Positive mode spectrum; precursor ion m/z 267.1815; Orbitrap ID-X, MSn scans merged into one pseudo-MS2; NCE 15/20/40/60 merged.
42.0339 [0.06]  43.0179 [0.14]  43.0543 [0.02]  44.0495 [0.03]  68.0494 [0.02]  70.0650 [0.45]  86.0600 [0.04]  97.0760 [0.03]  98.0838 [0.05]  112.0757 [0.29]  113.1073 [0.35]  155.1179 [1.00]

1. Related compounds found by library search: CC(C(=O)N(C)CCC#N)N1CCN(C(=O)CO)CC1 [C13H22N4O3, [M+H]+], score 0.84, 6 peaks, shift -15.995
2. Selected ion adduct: [M+H]+
3. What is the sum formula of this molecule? C13H22N4O2
4. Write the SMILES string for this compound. N1(C(C)=O)CCN(C(C)c2nc(C(C)C)no2)CC1
